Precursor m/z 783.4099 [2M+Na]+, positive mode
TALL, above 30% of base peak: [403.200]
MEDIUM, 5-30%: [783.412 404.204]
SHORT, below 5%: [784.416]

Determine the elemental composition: C23H28N2O3
Exercise: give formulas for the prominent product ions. 403.200 C23H28N2NaO3+
Which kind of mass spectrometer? Bruker timsTOF Pro 2
Energy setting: 20 eV
Collision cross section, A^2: 287.9
